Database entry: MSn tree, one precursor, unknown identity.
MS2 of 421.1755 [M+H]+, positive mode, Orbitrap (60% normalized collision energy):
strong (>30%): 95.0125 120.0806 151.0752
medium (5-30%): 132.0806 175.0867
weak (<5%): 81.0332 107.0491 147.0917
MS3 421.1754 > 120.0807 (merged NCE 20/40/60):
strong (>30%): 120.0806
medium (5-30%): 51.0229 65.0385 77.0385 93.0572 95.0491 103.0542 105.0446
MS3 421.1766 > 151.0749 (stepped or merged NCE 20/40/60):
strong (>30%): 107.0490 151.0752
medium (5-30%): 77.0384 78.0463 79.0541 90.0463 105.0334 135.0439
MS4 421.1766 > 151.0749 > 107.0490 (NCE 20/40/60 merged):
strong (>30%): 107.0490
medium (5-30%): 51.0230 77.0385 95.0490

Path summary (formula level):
C24H25N2O5+ -(C16H15NO5)-> C8H10N+
C24H25N2O5+ -(C15H14N2O3)-> C9H11O2+ -(C2H4O)-> C7H7O+
{"formula": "C24H24N2O5", "smiles": "COc1ccc(CC(=O)Nc2ccc3c(c2)CN(C(=O)c2ccco2)CC3)cc1OC"}
